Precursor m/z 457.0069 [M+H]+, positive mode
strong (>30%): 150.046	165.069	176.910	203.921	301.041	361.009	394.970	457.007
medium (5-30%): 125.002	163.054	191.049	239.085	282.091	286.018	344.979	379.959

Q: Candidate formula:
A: C17H15BrClFN4O3
Q: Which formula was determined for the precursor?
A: C17H16BrClFN4O3+
Q: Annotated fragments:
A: 394.970 C15H10BrClFN4O+; 379.959 C15H9BrClFN3O+; 361.009 C15H11BrFN4O+; 203.921 C6H4BrClN+
Q: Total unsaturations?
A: 11
Q: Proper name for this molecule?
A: Selumetinib
Q: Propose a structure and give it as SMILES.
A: Cn1cnc2c(F)c(Nc3ccc(Br)cc3Cl)c(C(=O)NOCCO)cc21
Q: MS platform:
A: Orbitrap ID-X
Q: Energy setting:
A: stepped or merged NCE 20/30/60
